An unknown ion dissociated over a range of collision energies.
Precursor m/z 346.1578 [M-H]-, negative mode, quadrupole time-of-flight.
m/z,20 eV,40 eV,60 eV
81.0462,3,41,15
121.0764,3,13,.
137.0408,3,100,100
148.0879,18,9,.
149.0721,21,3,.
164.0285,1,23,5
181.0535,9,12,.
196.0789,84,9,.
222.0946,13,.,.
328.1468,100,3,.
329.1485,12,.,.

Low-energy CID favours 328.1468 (C18H19FN3O2-), whereas high-energy CID favours 137.0408 (C8H6FO-).
Fragment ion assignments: 328.1468 C18H19FN3O2-; 222.0946 C12H13FNO2-; 196.0789 C10H11FNO2-; 149.0721 C8H9N2O-; 148.0879 C8H10N3-; 137.0408 C8H6FO-; 121.0764 C7H9N2-; 81.0462 C4H5N2-
Formula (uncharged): C18H22FN3O3
Best-matching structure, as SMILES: COc1ccc(CCC(=O)NC2CC(O)C2n2cc(C)cn2)cc1F
